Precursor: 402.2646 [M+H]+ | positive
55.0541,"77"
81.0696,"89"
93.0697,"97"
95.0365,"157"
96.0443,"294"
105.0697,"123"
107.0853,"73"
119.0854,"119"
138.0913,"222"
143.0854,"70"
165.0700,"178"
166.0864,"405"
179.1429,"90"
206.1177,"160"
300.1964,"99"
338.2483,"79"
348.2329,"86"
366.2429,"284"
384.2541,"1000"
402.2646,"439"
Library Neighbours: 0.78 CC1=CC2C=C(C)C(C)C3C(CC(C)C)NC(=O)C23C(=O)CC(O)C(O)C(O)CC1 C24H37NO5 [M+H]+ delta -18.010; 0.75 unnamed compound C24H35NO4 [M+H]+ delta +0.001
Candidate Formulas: C17H35N7O2S (+0.1 ppm), C17H32F5N5 (-1.2 ppm), C24H35NO4 (+1.8 ppm), C22H32FN5O (-4.4 ppm); 16 CHNOPSFCl formulas within 5 ppm
Formula: C24H35NO4
Fragments: 384.2541 C24H34NO3+; 366.2429 C24H32NO2+; 206.1177 C12H16NO2+; 96.0443 C5H6NO+; 95.0365 C5H5NO+
Neutral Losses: H2O (water) to 384.2541, H4O2 (two waters) to 366.2429
Rdbe: 8
Class: Cytochalasans / Aspochalasins
Np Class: Alkaloids; Pseudoalkaloids; Cytochalasan alkaloids
Groups: lactam, ketone, alcohol
Name: Aspochalasin D
Smiles: CC1=CC2C=C(C)C(C)C3C(CC(C)C)NC(=O)C23C(=O)C=CC(O)C(O)CC1
Reported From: Aspergillus microcysticus, Aspergillus flavipes and 1 more
Instrument: Orbitrap ID-X, MSn scans merged into one pseudo-MS2
Collision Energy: stepped or merged NCE 20/30/40/60
